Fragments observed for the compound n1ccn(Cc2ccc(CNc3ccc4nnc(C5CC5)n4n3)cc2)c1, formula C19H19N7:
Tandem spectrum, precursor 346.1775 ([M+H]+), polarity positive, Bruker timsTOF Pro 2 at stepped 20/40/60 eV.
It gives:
91.0547   87 [C7H7+]
171.0924   15 [C11H11N2+]
176.0940   47 [C8H10N5+]
346.1786   100 [C19H20N7+]
CCS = 187.7
